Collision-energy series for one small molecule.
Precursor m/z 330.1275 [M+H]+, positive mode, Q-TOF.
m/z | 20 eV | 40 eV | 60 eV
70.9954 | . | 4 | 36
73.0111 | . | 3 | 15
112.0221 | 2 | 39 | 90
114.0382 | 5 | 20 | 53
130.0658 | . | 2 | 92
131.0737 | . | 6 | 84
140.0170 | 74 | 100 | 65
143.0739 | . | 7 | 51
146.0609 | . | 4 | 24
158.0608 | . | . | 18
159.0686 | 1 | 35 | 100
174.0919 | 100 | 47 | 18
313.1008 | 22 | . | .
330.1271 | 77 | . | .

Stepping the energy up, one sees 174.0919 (C11H12NO+) lose its lead to 159.0686 (C10H9NO+).
1. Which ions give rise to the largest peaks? 313.1008 C17H17N2O2S+, 174.0919 C11H12NO+, 159.0686 C10H9NO+, 158.0608 C10H8NO+, 146.0609 C9H8NO+, 143.0739 C10H9N+, 140.0170 C6H6NOS+, 131.0737 C9H9N+
2. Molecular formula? C17H19N3O2S
3. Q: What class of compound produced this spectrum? Indoles and derivatives
4. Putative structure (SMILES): COc1ccc2[nH]cc(CCNC(=O)c3sc(C)nc3C)c2c1
5. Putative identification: N-[2-(5-methoxy-1H-indol-3-yl)ethyl]-2,4-dimethyl-1,3-thiazole-5-carboxamide
